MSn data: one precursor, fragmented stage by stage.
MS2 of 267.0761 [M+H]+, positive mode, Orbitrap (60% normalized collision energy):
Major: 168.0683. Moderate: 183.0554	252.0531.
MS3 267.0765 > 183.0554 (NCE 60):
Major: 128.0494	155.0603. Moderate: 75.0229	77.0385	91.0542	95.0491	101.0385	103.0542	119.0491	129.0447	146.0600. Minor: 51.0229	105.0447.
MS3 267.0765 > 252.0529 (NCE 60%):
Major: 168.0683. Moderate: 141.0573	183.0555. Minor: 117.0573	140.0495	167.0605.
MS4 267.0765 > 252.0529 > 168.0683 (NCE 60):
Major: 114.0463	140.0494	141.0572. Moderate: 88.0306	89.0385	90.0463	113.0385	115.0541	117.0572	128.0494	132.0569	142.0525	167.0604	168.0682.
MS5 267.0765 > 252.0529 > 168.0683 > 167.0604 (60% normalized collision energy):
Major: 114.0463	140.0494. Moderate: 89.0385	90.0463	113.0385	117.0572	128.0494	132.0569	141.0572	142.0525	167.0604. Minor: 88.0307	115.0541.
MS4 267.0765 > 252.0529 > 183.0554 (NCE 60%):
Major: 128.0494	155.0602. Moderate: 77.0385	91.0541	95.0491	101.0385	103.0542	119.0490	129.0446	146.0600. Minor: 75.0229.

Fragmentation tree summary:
C15H11N2O3+ -(CH3)-> C14H8N2O3+
- What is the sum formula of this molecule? C15H10N2O3
- Predicted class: Indolonaphthyridine alkaloids
- Give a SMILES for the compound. COc1c(O)c(=O)n2c3ccccc3c3ccnc1c32
- Identify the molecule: Nigakinone
